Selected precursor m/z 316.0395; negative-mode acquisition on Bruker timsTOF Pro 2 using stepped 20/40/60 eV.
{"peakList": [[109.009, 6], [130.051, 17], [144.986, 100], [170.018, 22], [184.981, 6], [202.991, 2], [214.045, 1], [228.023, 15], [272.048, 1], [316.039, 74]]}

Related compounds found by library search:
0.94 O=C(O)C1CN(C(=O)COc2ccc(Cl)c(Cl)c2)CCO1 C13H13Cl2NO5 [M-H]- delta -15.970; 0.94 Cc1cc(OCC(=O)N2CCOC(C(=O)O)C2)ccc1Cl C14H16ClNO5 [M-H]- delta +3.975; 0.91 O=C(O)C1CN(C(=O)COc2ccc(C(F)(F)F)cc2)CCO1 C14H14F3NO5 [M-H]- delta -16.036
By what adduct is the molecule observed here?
[M-H]-
Enter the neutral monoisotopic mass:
317.0466
Candidate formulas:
C13H13ClFNO5 (+0.5 ppm), C12H5F2N7O2 (-1.6 ppm), C14H9ClFN5O (-3.8 ppm), C9H9ClFN7O3 (+8.9 ppm), C9H17FNO6PS (-9.6 ppm); 72 CHNOPSFCl formulas within 10 ppm
What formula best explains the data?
C13H13ClFNO5
The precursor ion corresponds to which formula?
C13H12ClFNO5-
Fragment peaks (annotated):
170.018 C8H6ClFN-, 144.986 C6H3ClFO-, 130.051 C5H8NO3-
Structure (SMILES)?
O=C(O)C1CN(C(=O)COc2ccc(F)c(Cl)c2)CCO1
